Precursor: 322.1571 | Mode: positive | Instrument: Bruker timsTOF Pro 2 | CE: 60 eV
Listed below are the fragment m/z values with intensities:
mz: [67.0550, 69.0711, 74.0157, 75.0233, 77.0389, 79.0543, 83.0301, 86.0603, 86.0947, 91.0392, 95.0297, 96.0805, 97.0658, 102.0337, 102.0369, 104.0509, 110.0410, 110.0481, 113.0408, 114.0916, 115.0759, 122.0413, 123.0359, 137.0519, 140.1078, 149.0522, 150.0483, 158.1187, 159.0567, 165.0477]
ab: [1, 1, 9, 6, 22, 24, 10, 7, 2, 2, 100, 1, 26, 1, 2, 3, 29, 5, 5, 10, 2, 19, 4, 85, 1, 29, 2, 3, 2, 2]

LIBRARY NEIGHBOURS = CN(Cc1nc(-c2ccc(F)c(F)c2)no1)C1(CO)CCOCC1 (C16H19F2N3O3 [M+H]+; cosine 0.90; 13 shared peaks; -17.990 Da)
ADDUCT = [M+H]+
CANDIDATE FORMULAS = C17H24NO3P (+1.4 ppm), C16H20FN3O3 (+3.0 ppm), C12H19N9S (+4.4 ppm), C14H20ClN7 (+9.2 ppm); 35 CHNOPSFCl formulas within 10 ppm
FORMULA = C16H20FN3O3
PRECURSOR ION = C16H21FN3O3+
RDBE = 8
SMILES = c1(CN(C)C2(CO)CCOCC2)nc(-c2ccc(F)cc2)no1
NAME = [4-({[3-(4-fluorophenyl)-1,2,4-oxadiazol-5-yl]methyl}(methyl)amino)oxan-4-yl]methanol
